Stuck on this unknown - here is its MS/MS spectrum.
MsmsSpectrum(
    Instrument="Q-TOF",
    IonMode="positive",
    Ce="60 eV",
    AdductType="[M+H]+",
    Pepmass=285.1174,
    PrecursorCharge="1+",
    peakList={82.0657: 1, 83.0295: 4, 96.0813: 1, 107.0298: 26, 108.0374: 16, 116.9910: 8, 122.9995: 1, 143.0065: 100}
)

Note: [M+H]+ assumed; M = 285.1174 - 1.0073 = 284.1101 Da.
Elemental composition C14H18ClFN2O (+3.4 ppm, RDBE 6), picked from 29 formulas within 10 ppm.
Formulas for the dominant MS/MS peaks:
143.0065 C7H5ClF+, loss of C7H14N2O
108.0374 C7H5F+, loss of C7H14ClN2O
107.0298 C7H4F+, loss of C7H15ClN2O
Answer: C14H18ClFN2O, NC(=O)CC1CCCN(Cc2cc(F)ccc2Cl)C1
